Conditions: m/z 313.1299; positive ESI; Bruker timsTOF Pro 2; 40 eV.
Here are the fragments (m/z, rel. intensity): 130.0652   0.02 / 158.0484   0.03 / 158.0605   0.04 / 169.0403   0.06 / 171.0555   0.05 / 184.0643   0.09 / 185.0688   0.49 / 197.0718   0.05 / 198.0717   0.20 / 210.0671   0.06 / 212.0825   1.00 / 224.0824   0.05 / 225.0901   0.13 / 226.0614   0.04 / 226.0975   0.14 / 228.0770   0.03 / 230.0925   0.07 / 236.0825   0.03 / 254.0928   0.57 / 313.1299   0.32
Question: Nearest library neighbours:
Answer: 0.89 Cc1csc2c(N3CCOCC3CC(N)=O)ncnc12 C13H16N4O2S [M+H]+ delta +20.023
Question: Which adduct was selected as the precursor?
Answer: [M+H]+
Question: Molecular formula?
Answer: C16H16N4O3
Question: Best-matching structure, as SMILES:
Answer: NC(=O)CC1COCCN1c1ncnc2c1oc1ccccc12
